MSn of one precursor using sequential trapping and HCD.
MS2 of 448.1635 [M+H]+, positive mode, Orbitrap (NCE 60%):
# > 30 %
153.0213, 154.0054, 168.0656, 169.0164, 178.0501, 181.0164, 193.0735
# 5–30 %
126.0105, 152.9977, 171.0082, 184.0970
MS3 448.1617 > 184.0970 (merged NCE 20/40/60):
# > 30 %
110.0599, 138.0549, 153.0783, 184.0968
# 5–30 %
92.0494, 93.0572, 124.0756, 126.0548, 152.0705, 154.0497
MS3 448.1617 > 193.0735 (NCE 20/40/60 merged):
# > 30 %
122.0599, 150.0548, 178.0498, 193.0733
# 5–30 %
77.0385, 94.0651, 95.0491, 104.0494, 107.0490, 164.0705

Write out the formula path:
C22H27ClN3O5+ -(C13H13ClN2O2)-> C9H14NO3+
- Determine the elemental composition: C22H26ClN3O5
- Translate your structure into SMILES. COc1cc(NC(=O)Cn2c3ccc(Cl)cc3c(=O)n2C(C)(C)C)cc(OC)c1OC
